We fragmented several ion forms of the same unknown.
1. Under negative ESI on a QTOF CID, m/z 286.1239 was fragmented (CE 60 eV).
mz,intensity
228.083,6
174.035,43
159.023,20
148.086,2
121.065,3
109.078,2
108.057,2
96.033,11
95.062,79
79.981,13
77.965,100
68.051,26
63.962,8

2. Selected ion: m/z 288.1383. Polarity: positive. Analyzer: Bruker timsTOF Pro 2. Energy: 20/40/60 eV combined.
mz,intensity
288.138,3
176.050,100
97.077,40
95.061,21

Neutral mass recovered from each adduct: 287.1312 from 286.1239 as [M-H]-; 287.1310 from 288.1383 as [M+H]+.
Question: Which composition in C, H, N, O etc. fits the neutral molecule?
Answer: C12H21N3O3S
Question: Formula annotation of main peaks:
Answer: from the [M-H]- precursor, 174.035 C5H8N3O2S-, 159.023 C5H7N2O2S-, 95.062 C5H7N2-, 77.965 NO2S-, 68.051 C4H6N-
Question: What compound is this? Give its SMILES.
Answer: CCC1(NS(=O)(=O)c2c(C)cnn2C)CCOCC1
